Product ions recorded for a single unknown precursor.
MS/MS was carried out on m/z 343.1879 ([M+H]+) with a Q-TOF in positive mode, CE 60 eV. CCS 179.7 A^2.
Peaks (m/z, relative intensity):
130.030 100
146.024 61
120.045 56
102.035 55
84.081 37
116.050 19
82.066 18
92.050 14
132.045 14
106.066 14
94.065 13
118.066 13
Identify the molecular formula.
C17H22N6O2
Name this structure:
N-[4-(ethylcarbamoyl)phenyl]-1-(piperidin-4-yl)-1H-1,2,3-triazole-4-carboxamide
Candidate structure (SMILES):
C1CNCCC1n1cc(C(=O)Nc2ccc(C(=O)NCC)cc2)nn1
